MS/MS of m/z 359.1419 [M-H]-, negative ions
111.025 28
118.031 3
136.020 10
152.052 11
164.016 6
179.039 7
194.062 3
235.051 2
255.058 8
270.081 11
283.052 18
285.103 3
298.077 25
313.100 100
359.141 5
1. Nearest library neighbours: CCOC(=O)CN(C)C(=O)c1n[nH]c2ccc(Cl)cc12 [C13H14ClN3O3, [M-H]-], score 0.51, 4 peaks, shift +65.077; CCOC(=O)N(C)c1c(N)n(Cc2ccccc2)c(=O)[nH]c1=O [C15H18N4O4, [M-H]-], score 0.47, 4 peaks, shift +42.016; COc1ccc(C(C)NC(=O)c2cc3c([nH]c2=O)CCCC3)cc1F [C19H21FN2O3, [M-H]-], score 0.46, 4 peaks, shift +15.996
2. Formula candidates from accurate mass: C19H21FN2O4 (+1.8 ppm), C14H31Cl2N2O2P (-2.3 ppm), C11H26ClFN6O2S (-5.2 ppm); 88 CHNOPSFCl formulas within 10 ppm
3. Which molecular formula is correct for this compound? C19H21FN2O4
4. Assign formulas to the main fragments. 313.100 C17H14FN2O3-, 298.077 C16H11FN2O3-, 270.081 C15H11FN2O2-, 152.052 C8H7FNO-, 111.025 C6H4FO-
5. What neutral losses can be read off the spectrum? C2H6O (ethanol) to 313.100
6. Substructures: amide; methoxy; carbamate; benzene ring; aryl fluoride
7. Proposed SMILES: CCOC(=O)Nc1cccc(C(=O)N(C)Cc2ccc(OC)c(F)c2)c1
8. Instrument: Bruker timsTOF Pro 2
9. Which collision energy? stepped 20/40/60 eV
10. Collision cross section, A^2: 189.4
